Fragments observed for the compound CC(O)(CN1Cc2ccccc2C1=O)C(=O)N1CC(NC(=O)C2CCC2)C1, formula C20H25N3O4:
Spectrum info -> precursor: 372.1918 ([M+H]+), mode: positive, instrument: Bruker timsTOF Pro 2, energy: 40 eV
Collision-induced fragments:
TALL (30-100%): 190.087
MEDIUM (5-30%): 200.071	172.076	148.076	146.061
SHORT (0-5%): 155.119	134.061	130.066	102.055
